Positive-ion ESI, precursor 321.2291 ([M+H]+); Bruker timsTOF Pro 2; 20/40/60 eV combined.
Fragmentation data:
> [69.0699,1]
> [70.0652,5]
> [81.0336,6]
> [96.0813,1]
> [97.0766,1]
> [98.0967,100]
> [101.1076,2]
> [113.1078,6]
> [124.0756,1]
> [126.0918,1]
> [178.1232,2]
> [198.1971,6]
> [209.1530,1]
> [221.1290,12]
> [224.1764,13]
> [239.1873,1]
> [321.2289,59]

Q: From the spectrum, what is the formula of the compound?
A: C17H28N4O2
Q: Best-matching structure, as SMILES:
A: C(=O)(NCc1ccoc1)N1CCC(CN2CCN(C)CC2)CC1
Q: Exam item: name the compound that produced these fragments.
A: N-[(furan-3-yl)methyl]-4-[(4-methylpiperazin-1-yl)methyl]piperidine-1-carboxamide
